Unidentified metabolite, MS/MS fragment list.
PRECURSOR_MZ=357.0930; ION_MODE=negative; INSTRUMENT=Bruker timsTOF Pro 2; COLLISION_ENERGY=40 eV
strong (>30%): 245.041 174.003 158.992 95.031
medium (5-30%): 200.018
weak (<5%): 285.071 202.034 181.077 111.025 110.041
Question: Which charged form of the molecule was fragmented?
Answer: [M-H]-
Question: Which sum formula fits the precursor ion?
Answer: C15H18FN2O5S-
Question: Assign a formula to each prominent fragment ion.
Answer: 245.041 C9H10FN2O3S-; 200.018 C8H7FNO2S-; 174.003 C6H5FNO2S-; 158.992 C6H4FO2S-; 95.031 C6H4F-
Question: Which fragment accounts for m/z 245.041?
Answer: C9H10FN2O3S-
Question: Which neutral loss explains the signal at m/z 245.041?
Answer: C6H8O2
Question: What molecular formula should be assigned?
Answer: C15H19FN2O5S
Question: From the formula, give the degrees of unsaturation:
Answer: 7
Question: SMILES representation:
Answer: CC(NS(=O)(=O)c1ccc(F)cc1)C(=O)NC1(CC(=O)O)CCC1
